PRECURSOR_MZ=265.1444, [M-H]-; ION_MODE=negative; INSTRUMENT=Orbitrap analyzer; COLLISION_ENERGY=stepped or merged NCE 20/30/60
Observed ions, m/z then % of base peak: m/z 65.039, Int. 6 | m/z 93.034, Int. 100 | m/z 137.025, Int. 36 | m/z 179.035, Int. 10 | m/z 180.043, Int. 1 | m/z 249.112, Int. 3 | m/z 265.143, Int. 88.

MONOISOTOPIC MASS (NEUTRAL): 266.1518
What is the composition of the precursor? C15H21O4-
The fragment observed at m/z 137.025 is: C7H5O3-
Precursor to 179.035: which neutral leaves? C6H14
Elemental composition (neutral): C15H22O4
What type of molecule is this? Prenol lipids / Sesquiterpenoids
Tentative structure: CC(C)CCCC(C)(O)c1ccc(C(=O)O)cc1O
Name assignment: S-Sydonic acid
